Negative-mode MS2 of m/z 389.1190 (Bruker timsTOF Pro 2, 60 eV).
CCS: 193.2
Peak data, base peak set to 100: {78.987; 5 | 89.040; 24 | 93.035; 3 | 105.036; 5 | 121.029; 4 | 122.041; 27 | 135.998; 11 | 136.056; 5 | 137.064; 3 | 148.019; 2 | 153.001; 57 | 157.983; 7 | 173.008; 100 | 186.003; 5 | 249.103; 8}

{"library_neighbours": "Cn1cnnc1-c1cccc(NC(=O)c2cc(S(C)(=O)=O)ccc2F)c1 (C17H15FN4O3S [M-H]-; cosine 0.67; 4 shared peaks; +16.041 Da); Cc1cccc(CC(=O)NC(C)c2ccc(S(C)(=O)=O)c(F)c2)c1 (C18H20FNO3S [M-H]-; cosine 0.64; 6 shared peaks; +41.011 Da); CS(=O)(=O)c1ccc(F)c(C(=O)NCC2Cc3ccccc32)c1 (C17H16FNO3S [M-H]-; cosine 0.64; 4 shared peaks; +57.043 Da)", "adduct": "[M+HCOO]-", "formula": "C15H21FN2O4S", "fragments": "173.008 C7H6FO2S-; 153.001 C7H5O2S-; 135.998 C7H4OS-", "smiles": "CC(NC(=O)NC1CCOCC1)c1ccc(S(C)(=O)=O)c(F)c1", "name": "1-[1-(3-fluoro-4-methanesulfonylphenyl)ethyl]-3-(oxan-4-yl)urea"}
